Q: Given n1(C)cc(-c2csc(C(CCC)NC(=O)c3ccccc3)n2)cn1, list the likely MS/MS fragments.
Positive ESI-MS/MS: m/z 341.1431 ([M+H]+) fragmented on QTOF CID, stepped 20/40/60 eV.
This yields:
m/z	height	annotation
77.0389	0.07	C6H5+
105.0341	0.11	C7H5O+
112.0221	0.02
137.0178	0.03
138.0255	0.36
140.0237	0.02
178.0441	0.25	C8H8N3S+
179.0515	0.22
180.0493	0.04
205.0671	0.03
220.0908	1.00	C11H14N3S+
222.0877	0.06
341.1434	0.13	C18H21N4OS+
Ion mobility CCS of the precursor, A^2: 184.8
